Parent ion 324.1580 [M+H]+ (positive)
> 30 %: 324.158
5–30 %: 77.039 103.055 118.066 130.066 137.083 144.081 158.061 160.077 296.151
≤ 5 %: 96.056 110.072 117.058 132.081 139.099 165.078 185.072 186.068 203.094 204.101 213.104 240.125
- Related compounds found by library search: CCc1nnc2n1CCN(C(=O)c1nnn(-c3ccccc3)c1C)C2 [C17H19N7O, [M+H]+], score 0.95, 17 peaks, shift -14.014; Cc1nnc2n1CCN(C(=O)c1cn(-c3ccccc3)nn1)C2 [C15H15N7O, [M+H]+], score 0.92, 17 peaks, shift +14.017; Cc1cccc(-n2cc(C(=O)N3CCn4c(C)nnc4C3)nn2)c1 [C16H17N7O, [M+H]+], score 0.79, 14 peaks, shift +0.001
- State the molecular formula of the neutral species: C16H17N7O
- Peak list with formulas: 137.083 C6H9N4+; 110.072 C5H8N3+; 77.039 C6H5+
- Fingerprint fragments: 77.039 = phenyl
- SMILES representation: Cc1c(C(=O)N2CCn3c(C)nnc3C2)nnn1-c1ccccc1
- Instrument: Bruker timsTOF Pro 2
- Energy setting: stepped 20/40/60 eV
